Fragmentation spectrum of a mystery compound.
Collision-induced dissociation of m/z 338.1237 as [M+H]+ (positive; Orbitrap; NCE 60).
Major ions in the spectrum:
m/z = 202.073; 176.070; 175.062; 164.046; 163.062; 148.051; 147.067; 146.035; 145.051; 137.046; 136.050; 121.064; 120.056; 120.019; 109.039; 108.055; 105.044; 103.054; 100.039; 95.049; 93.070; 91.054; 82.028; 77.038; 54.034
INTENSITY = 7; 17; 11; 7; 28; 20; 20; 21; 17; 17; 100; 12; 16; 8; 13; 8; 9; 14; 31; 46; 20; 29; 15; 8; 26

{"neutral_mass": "337.1175", "precursor_ion": "C17H16N5O3+", "fragments": "163.062 C7H7N4O+, 148.051 C7H6N3O+, 147.067 C7H7N4+, 146.035 C7H4N3O+, 95.049 C6H7O+, 93.070 C7H9+, 91.054 C7H7+, 54.034 C3H4N+", "formula": "C17H15N5O3", "rdbe": "13", "groups": "benzene ring; pyrazole; pyrimidine", "smiles": "O=c1c2cnn(CCOc3ccccc3)c2ncn1Cc1ccon1"}
